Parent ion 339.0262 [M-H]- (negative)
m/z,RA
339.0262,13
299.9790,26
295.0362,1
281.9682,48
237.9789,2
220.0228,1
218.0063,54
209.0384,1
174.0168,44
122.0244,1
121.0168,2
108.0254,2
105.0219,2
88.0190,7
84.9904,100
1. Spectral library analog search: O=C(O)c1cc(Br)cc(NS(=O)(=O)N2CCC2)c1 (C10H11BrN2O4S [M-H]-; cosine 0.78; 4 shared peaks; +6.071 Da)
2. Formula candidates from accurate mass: C9H13F4O7P (-0.1 ppm), C12H13ClN6S2 (+0.9 ppm), C11H11F3N2O5S (-1.8 ppm), C16H12Cl2F2N2 (-3.2 ppm); 68 CHNOPSFCl formulas within 5 ppm
3. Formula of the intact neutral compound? C11H11F3N2O5S
4. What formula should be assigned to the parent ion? C11H10F3N2O5S-
5. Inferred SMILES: N1(S(=O)(=O)Nc2cc(C(=O)O)ccc2OC(F)(F)F)CCC1
6. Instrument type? Orbitrap ID-X, MSn scans merged into one pseudo-MS2
7. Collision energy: merged NCE 20/30/40/60
